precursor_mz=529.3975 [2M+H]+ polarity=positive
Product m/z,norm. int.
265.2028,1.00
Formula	C14H24N4O
Precursor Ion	C28H49N8O2+
Fragments	265.2028 C14H25N4O+
Instrument	Bruker timsTOF Pro 2
Collision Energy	20 eV
Ccs	243.4
